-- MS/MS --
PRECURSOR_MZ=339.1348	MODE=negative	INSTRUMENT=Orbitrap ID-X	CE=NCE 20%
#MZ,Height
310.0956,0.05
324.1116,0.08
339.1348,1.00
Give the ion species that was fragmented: [M-H]-. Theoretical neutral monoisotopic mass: 340.1423. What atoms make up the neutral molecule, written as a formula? C19H20N2O4. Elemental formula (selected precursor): C19H19N2O4-. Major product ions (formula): 324.1116 C18H16N2O4-; 310.0956 C17H14N2O4-. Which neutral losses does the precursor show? CH3 (a methyl radical) to 324.1116. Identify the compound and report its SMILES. CCOc1ccc(-c2[nH]ncc2-c2ccc(OC)c(OC)c2)c(O)c1.
